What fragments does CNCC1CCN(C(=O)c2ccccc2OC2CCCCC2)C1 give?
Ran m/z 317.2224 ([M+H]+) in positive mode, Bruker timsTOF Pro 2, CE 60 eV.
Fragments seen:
84.0815  24 C5H10N+
93.0343  22 C6H5O+
115.1240  8 C6H15N2+
121.0291  100 C7H5O2+
131.0499  2 C9H7O+
185.0963  2 C13H13O+
